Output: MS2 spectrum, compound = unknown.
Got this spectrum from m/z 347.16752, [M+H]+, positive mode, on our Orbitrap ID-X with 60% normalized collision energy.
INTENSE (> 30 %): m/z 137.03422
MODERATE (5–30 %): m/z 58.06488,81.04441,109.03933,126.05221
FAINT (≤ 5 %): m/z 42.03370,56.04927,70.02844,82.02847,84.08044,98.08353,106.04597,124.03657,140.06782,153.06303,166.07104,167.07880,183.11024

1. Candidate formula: C15H21F3N4O2
2. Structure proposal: CCOc1ncccc1NC(=O)N1CCN(CC(F)(F)F)C(C)C1
